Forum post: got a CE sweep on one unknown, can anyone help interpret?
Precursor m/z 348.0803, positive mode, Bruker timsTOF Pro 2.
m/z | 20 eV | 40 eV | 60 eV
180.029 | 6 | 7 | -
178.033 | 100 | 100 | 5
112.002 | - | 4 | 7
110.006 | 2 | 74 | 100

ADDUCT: [M+H]+
FRAGMENTS: 178.033 C9H8NOS+
FORMULA: C19H13N3O2S
SMILES: Cc1oc(-c2cccs2)nc1Cn1cc(C#N)c(=O)c2ccccc21
